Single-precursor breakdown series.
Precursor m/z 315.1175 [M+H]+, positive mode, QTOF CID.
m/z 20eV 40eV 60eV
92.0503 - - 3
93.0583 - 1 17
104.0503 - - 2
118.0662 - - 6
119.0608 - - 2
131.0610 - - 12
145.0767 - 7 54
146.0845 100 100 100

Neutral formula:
C17H18N2O2S
Record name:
2-{[4-(methoxymethyl)benzenesulfinyl]methyl}-5-methylimidazo[1,2-a]pyridine
Output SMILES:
COCc1ccc(S(=O)Cc2cn3c(C)cccc3n2)cc1
